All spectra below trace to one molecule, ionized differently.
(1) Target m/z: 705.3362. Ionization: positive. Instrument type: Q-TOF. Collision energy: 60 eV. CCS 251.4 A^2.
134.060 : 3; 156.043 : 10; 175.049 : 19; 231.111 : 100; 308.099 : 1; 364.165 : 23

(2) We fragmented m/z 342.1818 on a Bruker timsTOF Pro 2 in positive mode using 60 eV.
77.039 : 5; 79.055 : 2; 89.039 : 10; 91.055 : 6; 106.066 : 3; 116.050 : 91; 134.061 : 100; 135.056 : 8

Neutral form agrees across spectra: 341.1735 from 705.3362 as [2M+Na]+, 341.1745 from 342.1818 as [M+H]+.
Q: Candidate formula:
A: C19H23N3O3
Q: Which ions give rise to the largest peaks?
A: from the [M+H]+ precursor, 135.056 C7H7N2O+, 134.061 C8H8NO+, 116.050 C8H6N+, 91.055 C7H7+, 89.039 C7H5+
Q: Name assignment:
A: (2-carbamoylphenyl)methyl 1-tert-butyl-5-cyclopropyl-1H-pyrazole-3-carboxylate
Q: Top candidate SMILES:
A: C(=O)(OCc1ccccc1C(N)=O)c1cc(C2CC2)n(C(C)(C)C)n1
